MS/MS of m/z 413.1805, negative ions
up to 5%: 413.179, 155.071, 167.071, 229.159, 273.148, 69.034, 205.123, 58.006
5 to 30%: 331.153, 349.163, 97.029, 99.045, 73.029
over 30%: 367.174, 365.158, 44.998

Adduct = [M+HCOO]-
Formula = C19H28O7
Class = Terpene lactones
Np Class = Terpenoids; Triterpenoids; Quassinoids
Smiles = C=C1CC(O)C(O)C2(C)C1C(O)C1OC(=O)C3C(C)C(O)C(O)C2C13C
Name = Longilactone, delta-4(18)-Isomer, 2alpha-alcoho
Instrument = Orbitrap ID-X, MSn scans merged into one pseudo-MS2
Collision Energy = NCE 20/30/40/60 merged
